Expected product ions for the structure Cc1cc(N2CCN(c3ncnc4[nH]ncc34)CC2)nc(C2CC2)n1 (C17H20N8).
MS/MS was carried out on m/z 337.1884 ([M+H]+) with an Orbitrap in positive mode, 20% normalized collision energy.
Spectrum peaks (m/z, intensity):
111.0550 : 12
188.0929 : 5
227.1294 : 13
337.1884 : 100
